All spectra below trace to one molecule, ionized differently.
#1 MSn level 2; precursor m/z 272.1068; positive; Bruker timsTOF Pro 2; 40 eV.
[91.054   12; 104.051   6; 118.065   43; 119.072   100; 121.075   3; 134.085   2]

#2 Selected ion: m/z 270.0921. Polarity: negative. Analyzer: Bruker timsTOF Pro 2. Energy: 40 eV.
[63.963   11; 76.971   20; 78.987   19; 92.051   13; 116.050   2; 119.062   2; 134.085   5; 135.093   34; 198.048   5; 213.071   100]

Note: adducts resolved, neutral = 271.0995 from 272.1068 as [M+H]+; 271.0994 from 270.0921 as [M-H]-.
{"formula": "C11H17N3O3S", "fragments": "from the [M-H]- precursor, 213.071 C9H13N2O2S-; 135.093 C8H11N2-; 92.051 C6H6N-; 78.987 CH3O2S-; 76.971 CHO2S-", "smiles": "CNC(=O)NC(C)c1ccccc1NS(C)(=O)=O"}
